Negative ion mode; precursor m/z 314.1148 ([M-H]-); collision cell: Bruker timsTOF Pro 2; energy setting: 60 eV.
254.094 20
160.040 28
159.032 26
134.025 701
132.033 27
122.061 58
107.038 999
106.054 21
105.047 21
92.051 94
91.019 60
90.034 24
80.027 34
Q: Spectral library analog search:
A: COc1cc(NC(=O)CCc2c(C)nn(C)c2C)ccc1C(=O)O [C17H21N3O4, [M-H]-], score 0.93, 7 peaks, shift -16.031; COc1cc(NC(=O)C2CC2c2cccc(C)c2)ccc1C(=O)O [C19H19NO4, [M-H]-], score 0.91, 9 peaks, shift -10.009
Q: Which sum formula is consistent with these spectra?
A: C16H17N3O4
Q: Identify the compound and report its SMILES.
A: OC(=O)c1ccc(NC(=O)C2CC2c2cnn(C)c2)cc1OC
